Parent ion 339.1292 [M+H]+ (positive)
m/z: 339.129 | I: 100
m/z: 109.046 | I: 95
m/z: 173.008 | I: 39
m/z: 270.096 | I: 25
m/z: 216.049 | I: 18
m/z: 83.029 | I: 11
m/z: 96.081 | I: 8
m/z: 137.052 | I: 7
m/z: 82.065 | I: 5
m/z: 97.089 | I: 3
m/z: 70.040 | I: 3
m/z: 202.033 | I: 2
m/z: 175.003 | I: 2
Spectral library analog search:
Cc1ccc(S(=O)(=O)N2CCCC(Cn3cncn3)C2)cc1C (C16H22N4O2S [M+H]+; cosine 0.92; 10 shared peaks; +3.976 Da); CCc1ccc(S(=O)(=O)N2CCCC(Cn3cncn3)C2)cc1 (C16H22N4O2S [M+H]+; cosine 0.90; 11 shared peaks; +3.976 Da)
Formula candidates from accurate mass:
C12H20F2N4O3S (-1.5 ppm), C15H19FN4O2S (+1.9 ppm), C11H21F3O8 (+9.1 ppm), C11H23Cl2F3N4 (-9.7 ppm); 73 CHNOPSFCl formulas within 10 ppm
Elemental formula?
C15H19FN4O2S
Which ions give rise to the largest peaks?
270.096 C13H17FNO2S+; 216.049 C9H11FNO2S+; 173.008 C7H6FO2S+; 109.046 C7H6F+; 97.089 C6H11N+; 96.081 C6H10N+; 82.065 C5H8N+; 70.040 C2H4N3+
In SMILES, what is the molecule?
N1(S(=O)(=O)c2ccc(C)c(F)c2)CCCC(Cn2cncn2)C1
Which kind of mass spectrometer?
Bruker timsTOF Pro 2
CE:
stepped 20/40/60 eV
Collision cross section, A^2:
176.2
